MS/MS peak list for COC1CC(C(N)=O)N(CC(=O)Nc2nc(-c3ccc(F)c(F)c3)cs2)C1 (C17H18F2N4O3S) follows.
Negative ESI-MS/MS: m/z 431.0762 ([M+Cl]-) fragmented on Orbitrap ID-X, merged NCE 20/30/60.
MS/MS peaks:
44.9979  0.090,
71.9912  0.149,
183.0773  0.244,
211.0146  1.000,
395.0990  0.279
